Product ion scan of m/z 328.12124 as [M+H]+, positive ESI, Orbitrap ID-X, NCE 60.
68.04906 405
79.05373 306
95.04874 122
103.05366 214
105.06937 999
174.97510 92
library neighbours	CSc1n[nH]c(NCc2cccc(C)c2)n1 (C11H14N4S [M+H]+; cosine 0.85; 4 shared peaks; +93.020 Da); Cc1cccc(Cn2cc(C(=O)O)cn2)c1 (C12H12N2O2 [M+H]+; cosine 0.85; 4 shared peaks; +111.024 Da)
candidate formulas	C15H21NO5S (-0.2 ppm), C18H18ClN3O (+0.4 ppm), C13H23F2NO2S2 (+0.4 ppm), C14H19FN3O3P (-2.6 ppm); 23 CHNOPSFCl formulas within 5 ppm
formula	C15H21NO5S
precursor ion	C15H22NO5S+
fragments	105.06937 C8H9+, 103.05366 C8H7+, 95.04874 C6H7O+, 79.05373 C6H7+, 68.04906 C4H6N+
smiles	CCc1ccccc1S(=O)(=O)NC(CC1CCOC1)C(=O)O
